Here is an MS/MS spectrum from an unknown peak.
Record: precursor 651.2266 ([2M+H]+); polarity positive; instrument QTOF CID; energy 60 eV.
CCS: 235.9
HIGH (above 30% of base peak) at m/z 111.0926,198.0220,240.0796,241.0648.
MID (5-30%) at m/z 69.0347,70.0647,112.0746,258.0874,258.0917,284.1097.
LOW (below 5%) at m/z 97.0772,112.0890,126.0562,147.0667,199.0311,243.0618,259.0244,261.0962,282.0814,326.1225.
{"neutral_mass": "325.1096", "fragments": "240.0796 C10H14N3O2S+; 198.0220 C8H8NO3S+; 111.0926 C6H11N2+", "formula": "C14H19N3O4S", "rdbe": "7", "smiles": "CNS(=O)(=O)c1ccc(C(=O)N2CCNC(=O)CC2C)cc1"}
